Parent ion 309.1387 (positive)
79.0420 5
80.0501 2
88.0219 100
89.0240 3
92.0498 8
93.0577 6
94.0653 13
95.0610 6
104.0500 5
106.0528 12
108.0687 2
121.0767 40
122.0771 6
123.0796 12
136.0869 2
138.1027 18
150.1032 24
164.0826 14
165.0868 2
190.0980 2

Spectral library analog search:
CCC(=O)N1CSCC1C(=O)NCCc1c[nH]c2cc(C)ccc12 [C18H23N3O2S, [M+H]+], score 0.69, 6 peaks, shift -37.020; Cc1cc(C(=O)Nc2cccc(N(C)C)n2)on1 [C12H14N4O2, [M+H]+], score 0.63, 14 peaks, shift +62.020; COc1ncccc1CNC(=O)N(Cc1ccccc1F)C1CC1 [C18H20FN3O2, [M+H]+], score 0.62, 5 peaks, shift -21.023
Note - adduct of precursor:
[M+H]+
MolecularFormula:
C14H20N4O2S
Determine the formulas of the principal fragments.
164.0826 C8H10N3O+, 150.1032 C8H12N3+, 138.1027 C7H12N3+, 121.0767 C7H9N2+, 106.0528 C6H6N2+, 94.0653 C6H8N+, 92.0498 C6H6N+, 88.0219 C3H6NS+
In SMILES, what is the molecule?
CCC(=O)N1CSCC1C(=O)Nc1cccc(N(C)C)n1
Identity:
N-[6-(dimethylamino)pyridin-2-yl]-3-propanoyl-1,3-thiazolidine-4-carboxamide
Which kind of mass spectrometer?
Bruker timsTOF Pro 2
CE:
60 eV
Collision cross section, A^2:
171.6
